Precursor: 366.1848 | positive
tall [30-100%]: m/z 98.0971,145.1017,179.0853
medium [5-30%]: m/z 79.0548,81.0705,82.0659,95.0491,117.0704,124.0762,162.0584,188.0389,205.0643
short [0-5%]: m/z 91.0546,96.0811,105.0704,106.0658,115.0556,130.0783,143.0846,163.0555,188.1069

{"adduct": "[M+H]+", "formula": "C18H27N3O3S", "groups": "sulfonamide; urea; benzene ring; piperidine", "smiles": "O=S(N)(=O)CC1CCN(C(=O)NCC2CCCc3ccccc32)CC1", "name": "4-(sulfamoylmethyl)-N-[(1,2,3,4-tetrahydronaphthalen-1-yl)methyl]piperidine-1-carboxamide", "instrument": "Bruker timsTOF Pro 2", "collision_energy": "40 eV", "ccs": "181.9"}
